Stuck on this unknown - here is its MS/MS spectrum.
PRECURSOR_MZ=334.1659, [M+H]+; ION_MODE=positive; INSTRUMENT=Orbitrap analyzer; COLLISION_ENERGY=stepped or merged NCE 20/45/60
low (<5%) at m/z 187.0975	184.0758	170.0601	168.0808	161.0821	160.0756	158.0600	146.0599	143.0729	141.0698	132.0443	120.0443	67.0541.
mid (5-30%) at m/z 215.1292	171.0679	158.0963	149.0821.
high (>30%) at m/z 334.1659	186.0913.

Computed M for [M+H]+: 334.1659 - 1.0073 = 333.1586
5 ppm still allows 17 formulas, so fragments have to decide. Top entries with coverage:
C11H23N7O3S +0.9 ppm, 79%
C19H19N5O -1.0 ppm, 100%
C11H21ClFN9 -1.9 ppm, 93%
C18H23NO5 +3.0 ppm, 84%
C16H20FN5O2 -4.4 ppm, 100%
Tie-break: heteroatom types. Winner C19H19N5O (-1.0 ppm, RDBE 13); runner-up C16H20FN5O2 needs more element kinds.
Key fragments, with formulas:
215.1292 C12H15N4+, loss of C7H5NO
186.0913 C12H12NO+, loss of C7H8N4
171.0679 C11H9NO+, loss of C8H11N4
170.0601 C11H8NO+, loss of C8H12N4
161.0821 C8H9N4+, loss of C11H11NO
158.0963 C11H12N+, loss of C8H8N4O
149.0821 C7H9N4+, loss of C12H11NO
Substructure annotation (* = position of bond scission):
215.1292 *C1CCCN(c2nc3cccnc3n2C)C1
186.0913 *CCCC(C*)c1nc2ccccc2o1
149.0821 *N(*)c1nc2cccnc2n1C
Hence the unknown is Cn1c(N2CCCC(c3nc4ccccc4o3)C2)nc2cccnc21, corresponding to C19H19N5O.
